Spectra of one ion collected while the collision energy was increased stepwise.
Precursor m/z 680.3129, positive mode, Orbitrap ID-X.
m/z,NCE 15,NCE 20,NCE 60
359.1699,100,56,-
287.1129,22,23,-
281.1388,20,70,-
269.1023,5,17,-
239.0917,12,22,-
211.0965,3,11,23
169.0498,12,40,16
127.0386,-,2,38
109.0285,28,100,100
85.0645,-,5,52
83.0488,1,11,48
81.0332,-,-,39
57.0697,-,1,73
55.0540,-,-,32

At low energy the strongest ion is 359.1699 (C17H27O8+), but at high energy 109.0285 (C6H5O2+) outgrows it.
ADDUCT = [M+NH4]+
FRAGMENTS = 359.1699 C17H27O8+, 287.1129 C13H19O7+, 281.1388 C15H21O5+, 269.1023 C13H17O6+, 239.0917 C12H15O5+, 211.0965 C11H15O4+, 169.0498 C8H9O4+, 127.0386 C6H7O3+
FORMULA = C30H46O16
SMILES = CC=C(C)C(=O)OC1C(OC2(COC(=O)CC(C)C)OC(COC(=O)C(C)C)C(OC(C)=O)C2O)OC(COC(C)=O)C(O)C1O
